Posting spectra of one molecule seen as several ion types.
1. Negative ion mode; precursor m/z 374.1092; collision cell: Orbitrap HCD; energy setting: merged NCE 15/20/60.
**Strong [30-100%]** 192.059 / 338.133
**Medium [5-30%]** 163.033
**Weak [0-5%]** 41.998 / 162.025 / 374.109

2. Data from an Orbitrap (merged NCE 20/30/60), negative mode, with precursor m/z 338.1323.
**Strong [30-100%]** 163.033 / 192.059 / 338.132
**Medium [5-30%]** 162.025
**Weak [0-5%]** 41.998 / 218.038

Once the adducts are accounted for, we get 339.1398 from 374.1092 as [M+Cl]-; 339.1396 from 338.1323 as [M-H]-.
1. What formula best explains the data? C19H21N3OS
2. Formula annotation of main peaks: from the [M+Cl]- precursor, 338.133 C19H20N3OS-
3. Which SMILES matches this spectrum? CCC(C(=O)NCCc1ncc(-c2cccs2)[nH]1)c1ccccc1
